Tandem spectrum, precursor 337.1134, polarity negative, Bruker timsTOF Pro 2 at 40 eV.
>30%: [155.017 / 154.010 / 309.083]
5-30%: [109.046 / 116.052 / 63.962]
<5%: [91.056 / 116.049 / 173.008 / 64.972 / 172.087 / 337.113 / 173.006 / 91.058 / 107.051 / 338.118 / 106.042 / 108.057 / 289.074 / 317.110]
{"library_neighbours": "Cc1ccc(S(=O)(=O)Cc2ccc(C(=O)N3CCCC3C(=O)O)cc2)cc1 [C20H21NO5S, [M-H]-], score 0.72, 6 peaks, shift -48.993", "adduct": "[M-H]-", "neutral_mass": "338.1213", "formula": "C15H19FN4O2S", "fragments": "309.083 C13H14FN4O2S-; 173.008 C7H6FO2S-; 155.017 C7H7O2S-; 109.046 C7H6F-; 63.962 O2S-", "groups": "sulfonamide; benzene ring; aryl fluoride", "smiles": "C(NS(=O)(=O)c1c(C)cccc1F)c1nnc(C2CCC2)n1C"}
